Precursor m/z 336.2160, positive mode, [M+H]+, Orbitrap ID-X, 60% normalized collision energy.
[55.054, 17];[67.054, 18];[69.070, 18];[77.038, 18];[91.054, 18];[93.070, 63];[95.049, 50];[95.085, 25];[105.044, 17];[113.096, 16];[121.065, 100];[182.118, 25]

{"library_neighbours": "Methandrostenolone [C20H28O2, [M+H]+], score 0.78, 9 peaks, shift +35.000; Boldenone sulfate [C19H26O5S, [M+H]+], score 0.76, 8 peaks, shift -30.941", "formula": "C19H29NO4", "smiles": "COCCN(CC1(C)CCOCC1)C(=O)C(C)Oc1ccccc1"}
